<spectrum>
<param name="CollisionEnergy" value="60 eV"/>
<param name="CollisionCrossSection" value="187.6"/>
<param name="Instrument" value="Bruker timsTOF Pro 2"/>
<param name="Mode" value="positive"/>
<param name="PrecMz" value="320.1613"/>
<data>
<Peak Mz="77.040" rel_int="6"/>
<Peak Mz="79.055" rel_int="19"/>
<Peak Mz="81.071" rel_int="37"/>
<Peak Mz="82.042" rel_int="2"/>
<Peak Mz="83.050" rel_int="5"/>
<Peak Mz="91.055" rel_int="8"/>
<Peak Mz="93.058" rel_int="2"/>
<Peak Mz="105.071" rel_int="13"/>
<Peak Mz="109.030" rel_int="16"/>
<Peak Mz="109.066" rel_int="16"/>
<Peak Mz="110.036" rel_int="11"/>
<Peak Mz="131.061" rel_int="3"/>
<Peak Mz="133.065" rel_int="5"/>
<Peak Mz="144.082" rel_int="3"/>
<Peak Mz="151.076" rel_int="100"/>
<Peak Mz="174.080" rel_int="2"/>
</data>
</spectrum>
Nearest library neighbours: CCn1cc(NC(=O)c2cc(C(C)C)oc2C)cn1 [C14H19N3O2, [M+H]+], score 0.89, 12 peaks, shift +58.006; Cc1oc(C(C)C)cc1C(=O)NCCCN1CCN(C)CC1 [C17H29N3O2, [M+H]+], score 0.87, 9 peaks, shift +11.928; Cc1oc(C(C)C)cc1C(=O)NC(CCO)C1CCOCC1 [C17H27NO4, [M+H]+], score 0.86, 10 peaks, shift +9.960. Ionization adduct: [M+H]+. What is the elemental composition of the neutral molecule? C16H21N3O4. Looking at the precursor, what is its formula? C16H22N3O4+. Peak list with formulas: 151.076 C9H11O2+; 109.066 C7H9O+; 109.030 C6H5O2+; 81.071 C6H9+; 79.055 C6H7+. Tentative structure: c1(NC(=O)c2cc(C(C)C)oc2C)cnn(C(C)(C)C(=O)O)c1.
